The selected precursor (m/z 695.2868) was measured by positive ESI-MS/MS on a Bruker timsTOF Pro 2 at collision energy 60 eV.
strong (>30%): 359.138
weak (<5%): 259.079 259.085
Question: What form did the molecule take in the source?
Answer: [2M+Na]+
Question: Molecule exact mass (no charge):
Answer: 336.1485
Question: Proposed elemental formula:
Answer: C17H21FN2O4
Question: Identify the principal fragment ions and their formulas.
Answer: 359.138 C17H21FN2NaO4+
